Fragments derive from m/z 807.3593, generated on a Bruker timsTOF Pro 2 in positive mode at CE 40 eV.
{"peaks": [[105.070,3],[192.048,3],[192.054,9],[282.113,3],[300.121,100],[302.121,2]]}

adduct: [2M+H]+
neutral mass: 403.1757
formula: C21H21N7O2
smiles: c1ccc(C(C)Nc2ccc(NC(=O)CCc3nc(-c4nnc[nH]4)no3)cc2)cc1
name: N-{4-[(1-phenylethyl)amino]phenyl}-3-[3-(4H-1,2,4-triazol-3-yl)-1,2,4-oxadiazol-5-yl]propanamide
